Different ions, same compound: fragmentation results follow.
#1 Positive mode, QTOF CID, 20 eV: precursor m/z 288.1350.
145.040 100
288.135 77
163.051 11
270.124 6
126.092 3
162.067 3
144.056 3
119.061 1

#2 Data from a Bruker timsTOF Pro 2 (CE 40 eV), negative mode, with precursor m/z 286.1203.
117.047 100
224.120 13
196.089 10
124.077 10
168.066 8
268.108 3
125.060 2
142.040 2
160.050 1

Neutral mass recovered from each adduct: 287.1277 from 288.1350 as [M+H]+, 287.1276 from 286.1203 as [M-H]-.
1. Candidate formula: C15H17N3O3
2. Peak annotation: from the [M-H]- precursor, 224.120 C14H14N3-; 196.089 C12H10N3-; 168.066 C8H10NO3-; 124.077 C7H10NO-; 117.047 C7H5N2-
3. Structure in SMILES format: O=C(NC1CCC(C(=O)O)CC1)c1cc2cccnc2[nH]1
